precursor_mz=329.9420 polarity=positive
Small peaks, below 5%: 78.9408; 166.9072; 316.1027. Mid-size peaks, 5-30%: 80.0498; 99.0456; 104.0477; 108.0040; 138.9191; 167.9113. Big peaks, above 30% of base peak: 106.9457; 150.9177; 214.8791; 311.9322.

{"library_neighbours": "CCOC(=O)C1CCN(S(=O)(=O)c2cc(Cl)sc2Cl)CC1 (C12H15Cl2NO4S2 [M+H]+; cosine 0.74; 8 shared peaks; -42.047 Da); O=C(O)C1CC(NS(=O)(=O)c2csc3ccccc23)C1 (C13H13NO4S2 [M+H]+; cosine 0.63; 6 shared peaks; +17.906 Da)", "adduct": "[M+H]+", "neutral_mass": "328.9350", "formula": "C9H9Cl2NO4S2", "precursor_ion": "C9H10Cl2NO4S2+", "fragments": "311.9322 C9H8Cl2NO3S2+, 214.8791 C4HCl2O2S2+, 150.9177 C4HCl2S+, 99.0456 C5H7O2+, 80.0498 C5H6N+", "rdbe": "5", "groups": "carboxylic acid; sulfonamide; thiophene; aryl chloride", "smiles": "O=C(O)C1CC(NS(=O)(=O)c2cc(Cl)sc2Cl)C1", "instrument": "Bruker timsTOF Pro 2", "collision_energy": "stepped 20/40/60 eV", "ccs": "162.9"}
